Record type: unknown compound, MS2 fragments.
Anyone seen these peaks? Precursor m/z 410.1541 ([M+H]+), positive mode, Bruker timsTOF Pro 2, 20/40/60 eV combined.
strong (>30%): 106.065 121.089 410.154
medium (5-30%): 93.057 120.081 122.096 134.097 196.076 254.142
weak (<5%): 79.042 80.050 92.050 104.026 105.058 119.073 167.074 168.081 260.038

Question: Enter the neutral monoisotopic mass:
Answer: 409.1460
Question: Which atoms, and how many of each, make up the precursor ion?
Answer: C22H24N3O3S+
Question: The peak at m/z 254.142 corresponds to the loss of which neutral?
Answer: C6H6NO2S
Question: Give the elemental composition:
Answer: C22H23N3O3S
Question: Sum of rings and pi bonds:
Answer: 13
Question: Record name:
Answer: N-[2-methyl-2-(pyridin-4-yl)propyl]-4-(phenylsulfamoyl)benzamide
Question: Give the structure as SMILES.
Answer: CC(C)(CNC(=O)c1ccc(S(=O)(=O)Nc2ccccc2)cc1)c1ccncc1
